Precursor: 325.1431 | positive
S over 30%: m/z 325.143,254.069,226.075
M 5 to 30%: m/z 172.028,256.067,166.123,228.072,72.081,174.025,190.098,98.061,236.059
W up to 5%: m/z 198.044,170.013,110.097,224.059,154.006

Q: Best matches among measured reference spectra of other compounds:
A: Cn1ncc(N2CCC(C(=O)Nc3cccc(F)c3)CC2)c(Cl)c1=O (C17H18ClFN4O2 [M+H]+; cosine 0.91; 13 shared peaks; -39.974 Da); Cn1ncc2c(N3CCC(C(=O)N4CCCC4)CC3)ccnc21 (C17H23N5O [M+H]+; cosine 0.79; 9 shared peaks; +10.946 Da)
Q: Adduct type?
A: [M+H]+
Q: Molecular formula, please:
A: C15H21ClN4O2
Q: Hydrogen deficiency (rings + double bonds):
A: 7
Q: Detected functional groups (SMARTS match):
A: amide; piperidine; pyrrolidine; aryl chloride
Q: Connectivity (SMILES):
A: Cn1ncc(N2CCC(C(=O)N3CCCC3)CC2)c(Cl)c1=O
Q: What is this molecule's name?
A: 4-chloro-2-methyl-5-[4-(pyrrolidine-1-carbonyl)piperidin-1-yl]-2,3-dihydropyridazin-3-one
Q: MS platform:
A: Bruker timsTOF Pro 2
Q: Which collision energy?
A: stepped 20/40/60 eV
Q: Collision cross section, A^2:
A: 172.6
